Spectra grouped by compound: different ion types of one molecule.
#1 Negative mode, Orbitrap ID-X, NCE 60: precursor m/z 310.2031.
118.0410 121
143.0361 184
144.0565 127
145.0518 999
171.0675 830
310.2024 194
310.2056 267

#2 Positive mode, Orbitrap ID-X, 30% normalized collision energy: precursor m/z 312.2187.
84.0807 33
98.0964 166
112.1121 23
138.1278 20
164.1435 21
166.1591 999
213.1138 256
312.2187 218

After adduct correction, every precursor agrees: 311.2104 from 310.2031 as [M-H]-, 311.2114 from 312.2187 as [M+H]+.
Based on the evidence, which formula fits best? C18H25N5. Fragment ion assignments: from the [M-H]- precursor, 171.0675 C9H7N4-; 145.0518 C7H5N4-; 144.0565 C8H6N3-; 143.0361 C7H3N4-. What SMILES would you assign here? C1CCC(CN2CCC(Nc3ncnc4cnccc34)CC2)C1.
